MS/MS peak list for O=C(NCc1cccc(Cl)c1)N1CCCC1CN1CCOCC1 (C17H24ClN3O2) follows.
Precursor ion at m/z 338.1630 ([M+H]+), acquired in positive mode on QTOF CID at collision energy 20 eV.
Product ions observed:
84.081 [13] [C5H10N+]  171.150 [100] [C9H19N2O+]  197.129 [3] [C10H17N2O2+]  251.095 [13] [C13H16ClN2O+]  338.164 [71] [C17H25ClN3O2+]
Ion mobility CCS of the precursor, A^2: 176.7
